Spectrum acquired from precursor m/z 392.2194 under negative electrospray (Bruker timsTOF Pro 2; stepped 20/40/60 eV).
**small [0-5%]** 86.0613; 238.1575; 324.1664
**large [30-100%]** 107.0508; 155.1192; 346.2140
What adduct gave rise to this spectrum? [M+HCOO]-. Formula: C19H29N3O3. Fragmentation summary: 346.2140 C19H28N3O3-, 155.1192 C8H15N2O-, 107.0508 C7H7O-. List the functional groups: amide; urea; benzene ring; piperidine. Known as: N3-ethyl-N1-[1-(3-methylphenoxy)propan-2-yl]piperidine-1,3-dicarboxamide. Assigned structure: CCNC(=O)C1CCCN(C(=O)NC(C)COc2cccc(C)c2)C1.
